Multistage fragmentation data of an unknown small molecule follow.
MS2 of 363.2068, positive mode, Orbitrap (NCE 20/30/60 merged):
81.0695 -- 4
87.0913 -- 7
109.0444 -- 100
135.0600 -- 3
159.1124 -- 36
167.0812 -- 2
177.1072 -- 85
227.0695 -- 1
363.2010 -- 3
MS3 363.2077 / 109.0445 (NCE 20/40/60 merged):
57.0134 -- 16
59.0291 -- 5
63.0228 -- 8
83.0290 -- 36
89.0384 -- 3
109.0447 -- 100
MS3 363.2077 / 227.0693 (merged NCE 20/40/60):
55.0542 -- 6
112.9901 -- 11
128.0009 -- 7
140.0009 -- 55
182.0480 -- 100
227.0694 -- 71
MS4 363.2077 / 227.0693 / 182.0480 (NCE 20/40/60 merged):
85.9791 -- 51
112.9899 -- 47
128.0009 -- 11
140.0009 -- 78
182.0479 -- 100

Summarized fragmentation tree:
C20H28FN2O3+, minus C13H22N2O3 gives C7H6F+
Ion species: [M+H]+. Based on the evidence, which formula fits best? C20H27FN2O3. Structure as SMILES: CC(O)C(=O)N1CCN(C(=O)C2(c3ccc(F)cc3)CCCCC2)CC1.
